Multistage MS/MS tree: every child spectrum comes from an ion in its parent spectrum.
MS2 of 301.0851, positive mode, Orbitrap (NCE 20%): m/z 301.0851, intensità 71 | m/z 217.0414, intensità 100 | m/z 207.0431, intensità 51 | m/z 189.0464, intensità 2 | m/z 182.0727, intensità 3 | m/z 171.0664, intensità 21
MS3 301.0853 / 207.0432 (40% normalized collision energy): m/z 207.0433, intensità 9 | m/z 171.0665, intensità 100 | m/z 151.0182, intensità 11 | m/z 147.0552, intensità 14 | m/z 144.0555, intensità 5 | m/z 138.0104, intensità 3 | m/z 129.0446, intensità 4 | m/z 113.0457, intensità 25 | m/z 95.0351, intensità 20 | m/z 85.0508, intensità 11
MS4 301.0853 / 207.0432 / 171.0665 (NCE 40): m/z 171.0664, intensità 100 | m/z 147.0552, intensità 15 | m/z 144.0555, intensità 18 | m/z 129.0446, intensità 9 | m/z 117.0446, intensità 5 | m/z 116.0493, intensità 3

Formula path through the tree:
C15H14ClN4O+, minus C6H6O gives C9H8ClN4+, minus ClH gives C9H7N4+
Adduct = [M+H]+
Formula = C15H13ClN4O
Smiles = Clc1ccccc1C1CC(c2ccco2)n2ncnc2N1
